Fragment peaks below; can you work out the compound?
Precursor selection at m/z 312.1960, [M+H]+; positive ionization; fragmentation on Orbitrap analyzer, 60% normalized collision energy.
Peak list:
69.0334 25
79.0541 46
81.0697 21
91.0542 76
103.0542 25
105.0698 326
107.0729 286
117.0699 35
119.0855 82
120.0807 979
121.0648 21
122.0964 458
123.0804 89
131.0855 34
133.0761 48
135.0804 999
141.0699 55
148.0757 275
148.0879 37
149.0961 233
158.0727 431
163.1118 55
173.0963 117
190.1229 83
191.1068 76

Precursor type [M+H]+; M(neutral) = 312.1960 - 1.0073 = 311.1887 Da.
11 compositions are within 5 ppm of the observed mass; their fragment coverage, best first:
C20H25NO2 +0.6 ppm, 99%
C17H26FNO3 -3.0 ppm, 87%
C15H26ClN5 +3.4 ppm, 63%
Note: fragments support C20H25NO2 best. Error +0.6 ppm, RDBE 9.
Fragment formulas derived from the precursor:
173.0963 C12H13O+, loss of C8H13NO
158.0727 C11H10O+, loss of C9H16NO
149.0961 C10H13O+, loss of C10H13NO
148.0757 C9H10NO+, loss of C11H16O
135.0804 C9H11O+, loss of C11H15NO
122.0964 C8H12N+, loss of C12H14O2
120.0807 C8H10N+, loss of C12H16O2
107.0729 C7H9N+, loss of C13H17O2
105.0698 C8H9+, loss of C12H17NO2
Proposed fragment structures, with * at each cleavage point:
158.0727 *C(=O)CCCc1ccc(*)c(C)c1
149.0961 *CCc1ccc(OC)c(C)c1
148.0757 *C(=O)Nc1cc(C)ccc1C
135.0804 *Cc1ccc(OC)c(C)c1
Hit: N-(2,5-dimethylphenyl)-4-(4-methoxy-3-methylphenyl)butanamide, C20H25NO2, COc1ccc(CCCC(=O)Nc2cc(C)ccc2C)cc1C
